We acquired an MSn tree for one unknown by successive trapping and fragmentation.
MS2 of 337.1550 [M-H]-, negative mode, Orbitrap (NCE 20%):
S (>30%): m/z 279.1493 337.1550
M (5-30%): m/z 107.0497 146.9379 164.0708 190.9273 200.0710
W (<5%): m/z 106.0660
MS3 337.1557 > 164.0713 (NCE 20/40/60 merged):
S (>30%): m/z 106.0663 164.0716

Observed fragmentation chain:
C20H21N2O3- -(C11H11NO)-> C9H10NO2-
1. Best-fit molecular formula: C20H22N2O3
2. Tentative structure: Cc1ccccc1OCC(=O)NCC1CC(=O)N(c2ccccc2)C1
